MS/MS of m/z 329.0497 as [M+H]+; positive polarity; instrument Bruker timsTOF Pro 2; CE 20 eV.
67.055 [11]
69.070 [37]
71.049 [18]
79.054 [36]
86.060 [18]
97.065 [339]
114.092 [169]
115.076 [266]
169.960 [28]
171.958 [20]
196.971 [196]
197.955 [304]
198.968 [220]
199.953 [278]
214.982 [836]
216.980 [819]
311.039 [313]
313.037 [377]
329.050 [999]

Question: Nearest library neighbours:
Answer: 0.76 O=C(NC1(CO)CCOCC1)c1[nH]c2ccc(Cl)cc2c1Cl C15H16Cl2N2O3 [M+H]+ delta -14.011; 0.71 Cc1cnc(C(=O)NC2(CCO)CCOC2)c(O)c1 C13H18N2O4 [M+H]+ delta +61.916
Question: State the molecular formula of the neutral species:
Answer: C13H17BrN2O3
Question: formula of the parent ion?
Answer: C13H18BrN2O3+
Question: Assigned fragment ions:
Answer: 311.039 C13H16BrN2O2+; 214.982 C7H8BrN2O+; 97.065 C6H9O+
Question: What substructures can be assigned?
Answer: amide, alcohol, pyridine, aryl bromide
Question: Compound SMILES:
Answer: Cc1ccc(Br)c(C(=O)NC2(CCO)CCOC2)n1
